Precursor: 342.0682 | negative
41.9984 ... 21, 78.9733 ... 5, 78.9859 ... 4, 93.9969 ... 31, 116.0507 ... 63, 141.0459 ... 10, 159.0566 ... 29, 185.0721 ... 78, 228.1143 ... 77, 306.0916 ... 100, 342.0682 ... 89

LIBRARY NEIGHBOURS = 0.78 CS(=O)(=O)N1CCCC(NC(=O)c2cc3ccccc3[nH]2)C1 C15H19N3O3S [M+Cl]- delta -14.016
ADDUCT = [M+Cl]-
CANDIDATE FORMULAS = C14H17N3O3S (-0.9 ppm), C9H18ClN7OS (+1.9 ppm), C9H17F4N3O2S (+3.4 ppm); 26 CHNOPSFCl formulas within 5 ppm
FORMULA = C14H17N3O3S
FRAGMENTS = 306.0916 C14H16N3O3S-; 228.1143 C13H14N3O-; 185.0721 C11H9N2O-; 159.0566 C9H7N2O-; 141.0459 C9H5N2-; 116.0507 C8H6N-; 93.9969 CH4NO2S-; 41.9984 CNO-
SMILES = CS(=O)(=O)N1CCN(C(=O)c2cccc3cc[nH]c23)CC1
INSTRUMENT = Orbitrap ID-X, MSn scans merged into one pseudo-MS2
COLLISION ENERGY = NCE 15/20/40/60 merged
